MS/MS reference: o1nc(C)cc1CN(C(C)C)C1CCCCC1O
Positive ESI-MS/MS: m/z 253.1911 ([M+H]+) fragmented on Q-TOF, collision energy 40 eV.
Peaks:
72.0816 (3), 77.0396 (5), 79.0551 (21), 81.0709 (45), 84.0452 (10), 96.0452 (100), 98.0971 (4), 110.0972 (27), 113.0718 (19), 125.0720 (6), 128.1080 (7), 193.1340 (12)
CCS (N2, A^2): 158.7
